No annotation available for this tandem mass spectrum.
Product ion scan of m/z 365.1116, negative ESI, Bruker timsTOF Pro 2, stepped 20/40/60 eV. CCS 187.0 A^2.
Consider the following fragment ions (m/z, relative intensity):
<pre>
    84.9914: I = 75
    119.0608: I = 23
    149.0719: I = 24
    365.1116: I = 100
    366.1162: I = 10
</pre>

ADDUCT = [M-H]-
FORMULA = C18H17F3N2O3
SMILES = O=C(CCc1ccccc1OC(F)(F)F)Nc1cnc2c(c1)COCC2
